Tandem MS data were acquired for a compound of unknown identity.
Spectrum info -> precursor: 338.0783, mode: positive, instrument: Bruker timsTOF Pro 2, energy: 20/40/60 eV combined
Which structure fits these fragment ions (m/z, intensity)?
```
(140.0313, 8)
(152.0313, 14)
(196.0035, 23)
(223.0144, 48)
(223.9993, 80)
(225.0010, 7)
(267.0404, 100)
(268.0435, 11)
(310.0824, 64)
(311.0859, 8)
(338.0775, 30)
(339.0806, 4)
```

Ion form [M+H]+; neutral M computed as 338.0783 - 1.0073 = 337.0710.
Elemental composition C15H13F2N3O2S (+4.1 ppm, RDBE 10), picked from 95 formulas within 10 ppm.
Given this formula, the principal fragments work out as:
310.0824 C14H14F2N3OS+, loss of carbon monoxide (CO)
267.0404 C12H9F2N2OS+, loss of C3H5NO
223.9993 C10H4F2NOS+, loss of C5H10N2O
223.0144 C10H5F2N2S+, loss of C5H9NO2
196.0035 C9H4F2NS+, loss of C6H10N2O2
Likely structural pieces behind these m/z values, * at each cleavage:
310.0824 *NCCN(C(=O)c1csc(-c2ccc(F)c(F)c2)n1)C(*)C
223.9993 *C(=O)c1csc(-c2ccc(F)c(F)c2)n1
196.0035 *c1csc(-c2ccc(F)c(F)c2)n1
With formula C15H13F2N3O2S, the structure that explains the spectrum is CC1C(=O)NCCN1C(=O)c1csc(-c2ccc(F)c(F)c2)n1.
